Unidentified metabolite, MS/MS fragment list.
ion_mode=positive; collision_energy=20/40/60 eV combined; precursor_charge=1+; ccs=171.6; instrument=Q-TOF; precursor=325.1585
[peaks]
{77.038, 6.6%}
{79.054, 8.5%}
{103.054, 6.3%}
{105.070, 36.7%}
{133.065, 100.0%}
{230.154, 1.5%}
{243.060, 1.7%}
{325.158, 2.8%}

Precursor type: [M+H]+. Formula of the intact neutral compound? C16H24N2O3S. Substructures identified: amide, sulfonamide, benzene ring, piperidine. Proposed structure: c1(C)ccc(C(=O)N2CCCCC2CNS(C)(=O)=O)c(C)c1.
